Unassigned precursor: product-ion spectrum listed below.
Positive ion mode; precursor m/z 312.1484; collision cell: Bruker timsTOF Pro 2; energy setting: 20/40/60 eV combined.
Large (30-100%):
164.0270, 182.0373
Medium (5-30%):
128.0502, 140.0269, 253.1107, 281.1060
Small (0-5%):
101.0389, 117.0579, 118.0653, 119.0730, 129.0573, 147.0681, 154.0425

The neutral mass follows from [M+H]+ as 312.1484 - 1.0073 = 311.1411 Da.
formula_candidates=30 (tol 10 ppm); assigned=C15H22ClN3O2; error=+3.4 ppm; rdbe=6
Assigned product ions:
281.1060 C14H18ClN2O2+, loss of methylamine (CH5N)
253.1107 C13H18ClN2O+, loss of C2H5NO
182.0373 C9H9ClNO+, loss of C6H14N2O
164.0270 C9H7ClN+, loss of C6H16N2O2
128.0502 C9H6N+, loss of C6H17ClN2O2
Bond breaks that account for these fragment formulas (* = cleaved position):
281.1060 *C(=O)C(NC(=O)c1cc(Cl)ccc1NCC)C(C)C
253.1107 *C(NC(=O)c1cc(Cl)ccc1NCC)C(C)C
182.0373 *C(=O)c1cc(Cl)ccc1NCC
Verdict: CCNc1ccc(Cl)cc1C(=O)NC(C(=O)NC)C(C)C (formula C15H22ClN3O2).
